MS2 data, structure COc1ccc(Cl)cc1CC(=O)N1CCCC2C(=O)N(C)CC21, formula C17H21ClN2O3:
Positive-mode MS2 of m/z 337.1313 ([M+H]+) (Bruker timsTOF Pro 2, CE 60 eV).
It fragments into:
mz,intensity,formula
89.039,18,C7H5+
91.055,6,C7H7+
96.082,4,C6H10N+
99.000,10,C5H4Cl+
125.016,100,C7H6Cl+
126.092,6,C7H12NO+
155.026,9,C8H8ClO+
155.118,6,C8H15N2O+
